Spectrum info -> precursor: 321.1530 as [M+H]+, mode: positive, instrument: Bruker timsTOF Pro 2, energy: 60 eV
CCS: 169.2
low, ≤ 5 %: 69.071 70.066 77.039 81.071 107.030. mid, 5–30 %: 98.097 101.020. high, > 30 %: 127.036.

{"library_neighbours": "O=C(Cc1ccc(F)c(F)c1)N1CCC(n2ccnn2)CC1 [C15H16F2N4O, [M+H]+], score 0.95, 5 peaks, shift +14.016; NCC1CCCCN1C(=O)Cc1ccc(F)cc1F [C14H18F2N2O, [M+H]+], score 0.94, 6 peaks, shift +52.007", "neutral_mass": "320.1449", "formula": "C16H18F2N4O", "precursor_ion": "C16H19F2N4O+", "groups": "amide, benzene ring, piperidine, aryl fluoride", "smiles": "C1CCN(C(=O)Cc2c(F)cccc2F)CC1Cn1cncn1"}
